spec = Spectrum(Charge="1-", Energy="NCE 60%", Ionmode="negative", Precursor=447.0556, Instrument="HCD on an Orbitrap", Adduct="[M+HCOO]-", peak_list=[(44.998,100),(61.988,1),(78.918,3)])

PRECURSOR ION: C20H20BrN2O5-
FORMULA: C19H19BrN2O3
SMILES: COc1ccc(OCC(O)Cn2cnc(-c3ccc(Br)cc3)c2)cc1
